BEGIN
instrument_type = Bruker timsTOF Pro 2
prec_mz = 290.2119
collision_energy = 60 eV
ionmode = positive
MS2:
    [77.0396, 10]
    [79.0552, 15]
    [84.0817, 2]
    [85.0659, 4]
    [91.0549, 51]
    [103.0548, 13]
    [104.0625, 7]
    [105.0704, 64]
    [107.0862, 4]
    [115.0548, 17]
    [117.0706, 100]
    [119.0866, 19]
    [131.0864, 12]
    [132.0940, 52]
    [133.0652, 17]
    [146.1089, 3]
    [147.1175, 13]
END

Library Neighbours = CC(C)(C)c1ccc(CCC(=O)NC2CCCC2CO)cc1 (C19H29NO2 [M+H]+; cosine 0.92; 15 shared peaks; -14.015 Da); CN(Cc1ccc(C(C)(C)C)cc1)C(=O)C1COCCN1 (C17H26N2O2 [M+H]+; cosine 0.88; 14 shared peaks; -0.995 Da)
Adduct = [M+H]+
Formula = C18H27NO2
Smiles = CC1(NC(=O)CCc2ccc(C(C)(C)C)cc2)CCOC1
